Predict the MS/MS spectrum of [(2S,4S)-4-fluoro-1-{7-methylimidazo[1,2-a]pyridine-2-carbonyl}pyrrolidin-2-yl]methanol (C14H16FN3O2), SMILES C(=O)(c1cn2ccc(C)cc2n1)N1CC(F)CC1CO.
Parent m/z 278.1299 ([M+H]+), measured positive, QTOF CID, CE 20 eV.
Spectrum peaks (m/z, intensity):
- BIG PEAKS: 159.056 [C9H7N2O+], 177.066, 278.130 [C14H17FN3O2+]
- MID-SIZE PEAKS: 260.120 [C14H15FN3O+]
- SMALL PEAKS: 102.072 [C5H9FN+]
Collision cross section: 162.5
